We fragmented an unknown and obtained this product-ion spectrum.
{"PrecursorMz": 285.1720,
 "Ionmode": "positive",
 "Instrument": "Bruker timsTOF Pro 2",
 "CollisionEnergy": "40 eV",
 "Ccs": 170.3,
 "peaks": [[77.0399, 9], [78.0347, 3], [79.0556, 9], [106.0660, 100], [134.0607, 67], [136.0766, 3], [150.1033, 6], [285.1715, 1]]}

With [M+H]+ as the ion type, we get M = 285.1720 - 1.0073 = 284.1647.
10 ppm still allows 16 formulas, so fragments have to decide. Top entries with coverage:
C13H21FN4O2 -0.5 ppm, 100%
C14H25N2O2P -2.3 ppm, 100%
C16H20N4O +3.6 ppm, 100%
C10H22F2N4O3 -4.5 ppm, 100%
C13H24N4OS -8.3 ppm, 100%
Explained-intensity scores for C16H20N4O and C13H21FN4O2 are indistinguishable; the molecular formula is C16H20N4O (+3.6 ppm, RDBE 9).
How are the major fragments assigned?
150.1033 C8H12N3+, loss of C8H9NO
136.0766 C8H10NO+, loss of C8H11N3
134.0607 C8H8NO+, loss of C8H13N3
106.0660 C7H8N+, loss of C9H13N3O
77.0399 C6H5+, loss of C10H16N4O
Observed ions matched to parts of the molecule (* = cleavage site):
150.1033 *N1CCCC(c2ccn[nH]2)C1
136.0766 *C(=O)c1cncc(CC)c1
134.0607 *C(=O)c1cncc(CC)c1
106.0660 *c1cncc(CC)c1
The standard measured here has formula C16H20N4O and structure CCc1cncc(C(=O)N2CCCC(c3ccn[nH]3)C2)c1.
